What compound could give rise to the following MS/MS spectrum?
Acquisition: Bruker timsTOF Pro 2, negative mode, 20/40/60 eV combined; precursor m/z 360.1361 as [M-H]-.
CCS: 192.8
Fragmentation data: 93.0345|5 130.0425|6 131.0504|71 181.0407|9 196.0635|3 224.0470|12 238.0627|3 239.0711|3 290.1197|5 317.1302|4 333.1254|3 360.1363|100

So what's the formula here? C21H19N3O3
What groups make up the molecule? amide, methoxy, benzene ring, pyrazole
What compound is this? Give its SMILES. COc1ccc(Cn2nccc2NC(=O)C2=Cc3ccccc3OC2)cc1
